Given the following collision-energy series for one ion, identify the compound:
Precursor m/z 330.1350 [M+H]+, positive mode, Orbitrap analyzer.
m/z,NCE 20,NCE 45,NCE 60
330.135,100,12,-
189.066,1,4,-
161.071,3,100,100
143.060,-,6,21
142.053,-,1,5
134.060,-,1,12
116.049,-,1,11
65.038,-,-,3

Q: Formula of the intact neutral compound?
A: C19H15N5O
Q: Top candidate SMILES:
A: C1Cn2c(nc3ccccc32)N1C(=O)c1cc(-n2cccc2)ccn1
